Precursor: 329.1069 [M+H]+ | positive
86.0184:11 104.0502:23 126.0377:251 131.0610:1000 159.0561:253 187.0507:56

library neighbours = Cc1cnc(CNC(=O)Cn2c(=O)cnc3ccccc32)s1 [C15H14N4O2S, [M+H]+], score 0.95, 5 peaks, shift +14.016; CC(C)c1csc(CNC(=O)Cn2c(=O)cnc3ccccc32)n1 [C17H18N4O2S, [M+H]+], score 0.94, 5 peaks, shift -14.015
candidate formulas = C16H16N4O2S (+0.7 ppm), C15H21ClN2O2S (-4.9 ppm), C16H21FO2S2 (+8.9 ppm); 70 CHNOPSFCl formulas within 10 ppm
formula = C16H16N4O2S
fragments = 187.0507 C10H7N2O2+, 159.0561 C9H7N2O+, 131.0610 C8H7N2+, 126.0377 C6H8NS+
smiles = Cc1nc(CNC(=O)Cn2c(=O)cnc3ccccc32)sc1C
instrument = Bruker timsTOF Pro 2
collision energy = 40 eV
ccs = 173.1
